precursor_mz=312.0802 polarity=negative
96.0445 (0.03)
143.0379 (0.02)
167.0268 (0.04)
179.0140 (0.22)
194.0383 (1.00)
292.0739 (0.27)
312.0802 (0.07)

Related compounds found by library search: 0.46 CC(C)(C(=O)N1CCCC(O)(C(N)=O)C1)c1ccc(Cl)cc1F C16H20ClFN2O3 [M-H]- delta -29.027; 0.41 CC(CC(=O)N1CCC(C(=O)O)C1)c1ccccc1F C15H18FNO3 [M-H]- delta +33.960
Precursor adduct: [M-H]-
Write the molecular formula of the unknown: C15H17ClFNO3
Any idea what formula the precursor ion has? C15H16ClFNO3-
Can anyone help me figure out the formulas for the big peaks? 292.0739 C15H15ClNO3-; 194.0383 C10H9ClNO-; 167.0268 C9H8ClO-
Give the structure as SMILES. CC(C)(C(=O)NC1CC(C(=O)O)C1)c1ccc(Cl)cc1F
MS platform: Bruker timsTOF Pro 2
Collision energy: stepped 20/40/60 eV
CCS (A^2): 191.5
